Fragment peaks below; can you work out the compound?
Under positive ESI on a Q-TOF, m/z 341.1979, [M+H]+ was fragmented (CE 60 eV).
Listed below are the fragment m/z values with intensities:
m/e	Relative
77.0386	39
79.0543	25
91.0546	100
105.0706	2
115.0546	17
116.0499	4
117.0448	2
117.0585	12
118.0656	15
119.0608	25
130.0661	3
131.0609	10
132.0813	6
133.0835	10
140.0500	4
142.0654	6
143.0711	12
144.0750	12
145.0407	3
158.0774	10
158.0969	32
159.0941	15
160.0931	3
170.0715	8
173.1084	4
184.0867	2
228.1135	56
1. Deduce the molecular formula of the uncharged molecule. C19H24N4O2
2. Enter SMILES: Cc1nc(C(=O)NC2C=CC(CO)C2)nn1-c1ccccc1C(C)C
